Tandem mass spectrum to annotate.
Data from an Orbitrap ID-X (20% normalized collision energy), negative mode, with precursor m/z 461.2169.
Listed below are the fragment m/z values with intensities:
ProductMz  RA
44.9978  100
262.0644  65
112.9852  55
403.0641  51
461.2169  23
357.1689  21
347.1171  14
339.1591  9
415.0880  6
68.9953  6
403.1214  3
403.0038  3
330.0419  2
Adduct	[M+HCOO]-
Formula	C24H32O6
Smiles	CC1(C)OC2CC3C4CCC5=CC(=O)C=CC5(C)C4C(O)CC3(C)C2(C(=O)CO)O1
Name	Desonide
